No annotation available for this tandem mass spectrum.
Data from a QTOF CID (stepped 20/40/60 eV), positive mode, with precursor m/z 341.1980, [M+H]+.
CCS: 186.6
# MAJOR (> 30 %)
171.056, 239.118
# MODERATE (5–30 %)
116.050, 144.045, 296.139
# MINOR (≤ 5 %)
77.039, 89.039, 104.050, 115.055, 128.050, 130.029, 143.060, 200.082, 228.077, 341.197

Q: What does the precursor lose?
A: C2H7N (dimethylamine or ethylamine) to 296.139
Q: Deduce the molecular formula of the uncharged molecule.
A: C19H24N4O2
Q: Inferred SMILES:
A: CN(C)C(=O)CNC(=O)c1cnn(C2CCCC2)c1-c1ccccc1
